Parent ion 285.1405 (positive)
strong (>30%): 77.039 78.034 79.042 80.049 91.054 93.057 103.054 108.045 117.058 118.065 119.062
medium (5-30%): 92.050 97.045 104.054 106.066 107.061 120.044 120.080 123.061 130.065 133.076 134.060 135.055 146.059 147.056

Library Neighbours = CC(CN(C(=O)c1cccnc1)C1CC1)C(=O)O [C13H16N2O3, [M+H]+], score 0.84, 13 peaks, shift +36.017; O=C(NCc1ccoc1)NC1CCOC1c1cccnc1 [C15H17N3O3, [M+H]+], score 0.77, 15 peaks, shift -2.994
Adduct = [M+H]+
Candidate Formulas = C8H20N4O7 (+0.1 ppm), C11H25ClN2O2S (+2.5 ppm), C17H17FN2O (+2.6 ppm), C17H20N2S (-5.3 ppm), C11H19F3N2O3 (-5.5 ppm); 25 CHNOPSFCl formulas within 10 ppm
Formula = C17H17FN2O
Smiles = O=C(c1cccnc1)N(CCc1cccc(F)c1)C1CC1
Instrument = Bruker timsTOF Pro 2
Collision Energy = 60 eV
Ccs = 164.2
